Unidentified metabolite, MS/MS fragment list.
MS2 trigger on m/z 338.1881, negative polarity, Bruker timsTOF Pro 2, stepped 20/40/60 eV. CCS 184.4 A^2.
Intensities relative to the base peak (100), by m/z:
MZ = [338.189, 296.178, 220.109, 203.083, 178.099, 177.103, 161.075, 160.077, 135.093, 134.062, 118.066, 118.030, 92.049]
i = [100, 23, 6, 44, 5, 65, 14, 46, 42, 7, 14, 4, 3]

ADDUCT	[M-H]-
NEUTRAL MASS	339.1947
PRECURSOR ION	C20H24N3O2-
FRAGMENTS	203.083 C11H11N2O2-; 177.103 C10H13N2O-; 160.077 C10H10NO-
FORMULA	C20H25N3O2
RDBE	10
GROUPS	amide, urea, benzene ring
NAME	N-{3-[1-({[1-(4-methylphenyl)ethyl]carbamoyl}amino)ethyl]phenyl}acetamide
SMILES	CC(=O)Nc1cccc(C(C)NC(=O)NC(C)c2ccc(C)cc2)c1
